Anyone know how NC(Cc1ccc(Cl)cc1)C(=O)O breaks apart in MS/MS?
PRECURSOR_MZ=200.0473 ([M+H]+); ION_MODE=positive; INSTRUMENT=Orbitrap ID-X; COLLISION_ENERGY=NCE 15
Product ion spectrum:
m/z (Th) = 154.042 165.011 183.021 200.048
intensity = 100 5 6 14
